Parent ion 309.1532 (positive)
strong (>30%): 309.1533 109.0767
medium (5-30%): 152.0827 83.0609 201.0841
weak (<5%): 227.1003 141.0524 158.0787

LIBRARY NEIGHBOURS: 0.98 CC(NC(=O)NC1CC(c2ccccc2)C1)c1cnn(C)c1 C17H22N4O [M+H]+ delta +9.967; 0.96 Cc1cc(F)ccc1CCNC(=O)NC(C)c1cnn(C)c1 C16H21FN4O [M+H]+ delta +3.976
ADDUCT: [M+H]+
FORMULA: C15H18F2N4O
SMILES: CC(NC(=O)NCCc1ccc(F)cc1F)c1cnn(C)c1
INSTRUMENT: Bruker timsTOF Pro 2
COLLISION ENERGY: 20 eV
CCS: 163.7
